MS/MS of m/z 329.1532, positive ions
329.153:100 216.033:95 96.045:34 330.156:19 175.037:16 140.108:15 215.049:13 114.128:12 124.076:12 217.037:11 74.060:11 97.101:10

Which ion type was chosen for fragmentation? [M+H]+
Mass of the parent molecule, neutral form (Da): 328.1457
Anyone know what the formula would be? C15H24N2O4S
Note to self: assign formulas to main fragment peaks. 216.033 C8H10NO4S+; 215.049 C8H11N2O3S+; 140.108 C8H14NO+; 114.128 C7H16N+; 96.045 C5H6NO+
Moieties: amide; sulfone
2D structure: Cc1cc(CS(=O)(=O)C(C)C(=O)NCC2CCCCC2)no1
Which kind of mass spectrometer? Bruker timsTOF Pro 2
Which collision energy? stepped 20/40/60 eV
CCS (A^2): 178.2
